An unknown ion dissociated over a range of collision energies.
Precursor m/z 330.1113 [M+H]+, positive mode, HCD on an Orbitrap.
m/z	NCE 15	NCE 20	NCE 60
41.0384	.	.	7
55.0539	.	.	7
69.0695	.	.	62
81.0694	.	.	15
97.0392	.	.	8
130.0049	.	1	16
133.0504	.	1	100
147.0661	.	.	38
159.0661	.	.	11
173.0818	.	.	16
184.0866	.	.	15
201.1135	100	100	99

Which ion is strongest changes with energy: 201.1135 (C11H13N4+) at the low end, 133.0504 (C6H5N4+) at the high end.
FORMULA	C16H16ClN5O
SMILES	N#Cc1nccnc1N1CCC(COc2ccncc2Cl)CC1
